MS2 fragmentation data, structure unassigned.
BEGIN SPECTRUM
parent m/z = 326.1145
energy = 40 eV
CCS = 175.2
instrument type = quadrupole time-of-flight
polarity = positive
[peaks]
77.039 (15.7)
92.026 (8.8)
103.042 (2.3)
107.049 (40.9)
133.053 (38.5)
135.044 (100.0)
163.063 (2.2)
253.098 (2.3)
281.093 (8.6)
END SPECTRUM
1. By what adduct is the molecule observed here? [M+H]+
2. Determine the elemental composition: C17H15N3O4
3. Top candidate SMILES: COc1ccc(-c2nonc2NC(=O)c2cccc(OC)c2)cc1
